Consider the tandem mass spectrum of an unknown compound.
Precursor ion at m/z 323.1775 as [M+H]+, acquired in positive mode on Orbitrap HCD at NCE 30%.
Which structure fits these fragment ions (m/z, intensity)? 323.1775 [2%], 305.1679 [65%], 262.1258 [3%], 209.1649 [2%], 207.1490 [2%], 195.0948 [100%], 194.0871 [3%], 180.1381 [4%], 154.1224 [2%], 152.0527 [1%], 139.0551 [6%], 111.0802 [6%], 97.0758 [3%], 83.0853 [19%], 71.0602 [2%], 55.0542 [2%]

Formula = C17H26N2O2S
Smiles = O=C(CC1CCCC1)N1CCN(CC(O)c2cccs2)CC1
